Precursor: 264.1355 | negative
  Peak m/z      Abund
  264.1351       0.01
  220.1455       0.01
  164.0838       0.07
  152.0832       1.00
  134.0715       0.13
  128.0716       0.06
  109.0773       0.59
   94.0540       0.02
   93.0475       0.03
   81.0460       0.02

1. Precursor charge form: [M-H]-
2. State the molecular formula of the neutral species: C13H19N3O3
3. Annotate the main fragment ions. 152.0832 C7H10N3O-, 134.0715 C7H8N3-, 109.0773 C6H9N2-
4. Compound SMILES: CC(C)c1cc(C(=O)NCC2(C(=O)O)CCC2)n[nH]1
5. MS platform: Bruker timsTOF Pro 2
6. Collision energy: 40 eV
7. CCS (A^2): 168.5
